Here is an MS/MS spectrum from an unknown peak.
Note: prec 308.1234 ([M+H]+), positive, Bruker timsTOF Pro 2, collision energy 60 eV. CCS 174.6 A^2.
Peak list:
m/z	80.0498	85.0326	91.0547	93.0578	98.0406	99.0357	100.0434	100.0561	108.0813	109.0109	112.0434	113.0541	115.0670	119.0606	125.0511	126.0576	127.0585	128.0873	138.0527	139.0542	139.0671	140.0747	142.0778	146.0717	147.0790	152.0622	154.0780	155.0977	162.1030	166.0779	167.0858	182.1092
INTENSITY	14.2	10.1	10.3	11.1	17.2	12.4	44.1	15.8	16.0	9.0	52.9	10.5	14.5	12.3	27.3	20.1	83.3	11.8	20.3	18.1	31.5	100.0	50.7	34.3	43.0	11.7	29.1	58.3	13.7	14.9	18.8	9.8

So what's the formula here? C15H18FN3OS. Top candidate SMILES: CCc1ncnc(N2CC(C)OC(c3ccsc3)C2)c1F. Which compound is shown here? 4-(6-ethyl-5-fluoropyrimidin-4-yl)-2-methyl-6-(thiophen-3-yl)morpholine.
